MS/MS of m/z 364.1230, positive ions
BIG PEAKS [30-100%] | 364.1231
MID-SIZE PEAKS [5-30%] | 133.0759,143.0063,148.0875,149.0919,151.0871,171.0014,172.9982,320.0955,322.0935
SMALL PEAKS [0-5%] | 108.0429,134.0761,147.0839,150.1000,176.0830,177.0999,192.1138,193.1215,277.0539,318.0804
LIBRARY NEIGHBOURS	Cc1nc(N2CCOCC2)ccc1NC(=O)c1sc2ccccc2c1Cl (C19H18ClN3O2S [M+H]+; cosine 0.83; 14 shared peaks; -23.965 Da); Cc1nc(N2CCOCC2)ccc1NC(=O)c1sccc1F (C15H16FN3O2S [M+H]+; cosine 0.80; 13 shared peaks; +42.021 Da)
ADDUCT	[M+H]+
NEUTRAL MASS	363.1150
CANDIDATE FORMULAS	C18H19ClFN3O2 (+2.0 ppm), C13H24F3NO3S2 (+2.1 ppm), C13H28Cl2NO4P (+6.7 ppm), C16H27ClNO2PS (-8.6 ppm), C12H18FN5O7 (-9.1 ppm); 95 CHNOPSFCl formulas within 10 ppm
FORMULA	C18H19ClFN3O2
SMILES	Cc1ccc(C(=O)Nc2ccc(N3CCOCC3)nc2C)c(F)c1Cl
INSTRUMENT	Bruker timsTOF Pro 2
COLLISION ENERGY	stepped 20/40/60 eV
CCS	191.1
